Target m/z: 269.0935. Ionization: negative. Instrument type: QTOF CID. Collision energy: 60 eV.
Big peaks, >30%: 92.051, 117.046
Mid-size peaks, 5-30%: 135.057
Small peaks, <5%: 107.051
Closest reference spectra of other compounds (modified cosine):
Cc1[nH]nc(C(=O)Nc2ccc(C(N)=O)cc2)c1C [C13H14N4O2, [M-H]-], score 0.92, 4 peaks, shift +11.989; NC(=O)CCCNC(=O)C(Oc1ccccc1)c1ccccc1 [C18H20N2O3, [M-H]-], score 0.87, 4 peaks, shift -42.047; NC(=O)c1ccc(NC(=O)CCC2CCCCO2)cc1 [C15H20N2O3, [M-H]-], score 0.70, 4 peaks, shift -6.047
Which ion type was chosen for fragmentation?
[M-H]-
Theoretical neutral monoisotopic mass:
270.1004
Formula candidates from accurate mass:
C15H14N2O3 (+1.2 ppm), C8H20ClN4O2P (-1.7 ppm), C13H16F2N2S (+2.0 ppm), C13H19O4P (-4.9 ppm), C10H20FO5P (-9.1 ppm); 28 CHNOPSFCl formulas within 10 ppm
Formula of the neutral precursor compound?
C15H14N2O3
Q: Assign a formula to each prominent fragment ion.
135.057 C7H7N2O-; 117.046 C7H5N2-; 92.051 C6H6N-
In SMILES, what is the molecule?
Cc1ccc(O)c(C(=O)Nc2ccc(C(N)=O)cc2)c1
